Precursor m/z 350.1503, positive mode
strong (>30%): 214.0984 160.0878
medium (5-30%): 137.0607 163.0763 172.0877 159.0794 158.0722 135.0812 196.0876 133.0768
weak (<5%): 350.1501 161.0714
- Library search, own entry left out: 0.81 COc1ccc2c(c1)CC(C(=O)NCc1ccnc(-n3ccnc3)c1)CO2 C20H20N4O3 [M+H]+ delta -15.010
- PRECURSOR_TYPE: [M+H]+
- What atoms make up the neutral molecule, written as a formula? C20H19N3O3
- Neutral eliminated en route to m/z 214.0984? C8H8O2
- From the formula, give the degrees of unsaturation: 13
- Deduced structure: COc1ccc2c(c1)OCC(C(=O)Nc1ccc(-c3c[nH]cn3)cc1)C2
- Instrument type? Bruker timsTOF Pro 2
- Energy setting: 40 eV
- Collision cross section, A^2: 198.4
